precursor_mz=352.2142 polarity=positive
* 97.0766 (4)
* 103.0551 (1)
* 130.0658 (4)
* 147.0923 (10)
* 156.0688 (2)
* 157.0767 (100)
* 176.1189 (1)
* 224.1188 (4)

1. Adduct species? [M+H]+
2. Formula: C20H25N5O
3. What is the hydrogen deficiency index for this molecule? 11
4. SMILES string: COC1CC(c2nc(C)c(C)[nH]2)N(Cc2nccn2-c2ccccc2)C1
5. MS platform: Bruker timsTOF Pro 2
6. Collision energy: 40 eV
7. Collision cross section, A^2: 184.5
